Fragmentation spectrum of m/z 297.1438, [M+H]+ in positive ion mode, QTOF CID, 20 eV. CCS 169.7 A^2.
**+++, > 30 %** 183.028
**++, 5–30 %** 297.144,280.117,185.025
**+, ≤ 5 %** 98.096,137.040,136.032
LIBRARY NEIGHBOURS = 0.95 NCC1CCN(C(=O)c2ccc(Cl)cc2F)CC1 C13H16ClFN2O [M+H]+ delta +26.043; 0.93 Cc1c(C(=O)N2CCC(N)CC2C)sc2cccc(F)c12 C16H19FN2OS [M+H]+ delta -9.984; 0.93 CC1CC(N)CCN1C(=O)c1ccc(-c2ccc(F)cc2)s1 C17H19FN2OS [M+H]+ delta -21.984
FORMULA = C15H21FN2OS
FRAGMENTS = 280.117 C15H19FNOS+; 183.028 C9H8FOS+; 98.096 C6H12N+
NEUTRAL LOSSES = H3N (ammonia) to 280.117
SMILES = CSCc1cc(C(=O)N2CCC(N)CC2C)ccc1F
